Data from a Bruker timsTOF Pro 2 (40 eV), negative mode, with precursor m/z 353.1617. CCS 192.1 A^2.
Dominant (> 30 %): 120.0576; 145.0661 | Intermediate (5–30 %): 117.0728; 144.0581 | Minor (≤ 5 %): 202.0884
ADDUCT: [M-H]-
CANDIDATE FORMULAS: C19H22N4O3 (-0.6 ppm), C13H23N8O2P (+2.3 ppm), C9H23ClF4N8 (+5.5 ppm), C18H27ClN2O3 (-5.8 ppm); 52 CHNOPSFCl formulas within 10 ppm
FORMULA: C19H22N4O3
PRECURSOR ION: C19H21N4O3-
SMILES: C(=O)(c1oc2c(C)cccc2c1C)N(C)CC1OCCC1c1ncn[nH]1
